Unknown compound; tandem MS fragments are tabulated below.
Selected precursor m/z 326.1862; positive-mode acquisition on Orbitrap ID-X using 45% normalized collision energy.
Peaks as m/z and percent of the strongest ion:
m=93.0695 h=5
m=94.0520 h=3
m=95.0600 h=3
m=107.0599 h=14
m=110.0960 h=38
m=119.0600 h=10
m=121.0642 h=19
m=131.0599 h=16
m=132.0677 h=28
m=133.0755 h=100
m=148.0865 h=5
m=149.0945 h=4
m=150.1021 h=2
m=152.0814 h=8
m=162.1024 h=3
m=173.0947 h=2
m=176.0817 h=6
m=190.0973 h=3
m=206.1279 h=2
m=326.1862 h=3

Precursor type [M+H]+; M(neutral) = 326.1862 - 1.0073 = 325.1789 Da.
13 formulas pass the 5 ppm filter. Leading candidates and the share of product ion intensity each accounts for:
C19H23N3O2 -0.3 ppm, 96%
C14H24ClN7 +2.3 ppm, 88%
C12H23N9S -2.4 ppm, 85%
C16H24FN3O3 -3.8 ppm, 96%
C12H20FN9O +4.4 ppm, 96%
Candidate C19H23N3O2 preferred (-0.3 ppm, RDBE 10); candidates such as C16H24FN3O3 achieve the same coverage only with more heteroatom kinds.
Reading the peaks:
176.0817 C9H10N3O+, loss of C10H14O
133.0755 C8H9N2+, loss of C11H15NO2
132.0677 C8H8N2+, loss of C11H16NO2
131.0599 C8H7N2+, loss of C11H17NO2
121.0642 C8H9O+, loss of C11H15N3O
119.0600 C7H7N2+, loss of C12H17NO2
107.0599 C6H7N2+, loss of C13H17NO2
Pieces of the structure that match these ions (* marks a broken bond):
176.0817 *C(=O)NC1CN(c2ccccn2)C1
133.0755 *C1CN(c2ccccn2)C1
132.0677 *C1CN(c2ccccn2)C1
131.0599 *C1CN(c2ccccn2)C1
These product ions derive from CC(C)c1ccc(OCC(=O)NC2CN(c3ccccn3)C2)cc1, molecular formula C19H23N3O2.
